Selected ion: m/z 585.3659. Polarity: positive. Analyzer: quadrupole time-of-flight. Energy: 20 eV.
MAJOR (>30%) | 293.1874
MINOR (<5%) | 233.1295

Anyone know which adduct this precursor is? [2M+H]+. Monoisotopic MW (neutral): 292.1787. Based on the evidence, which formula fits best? C16H24N2O3. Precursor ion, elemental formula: C32H49N4O6+. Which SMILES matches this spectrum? CCCOC1CCCN(C(=O)c2ccn(C)c(=O)c2)CC1.
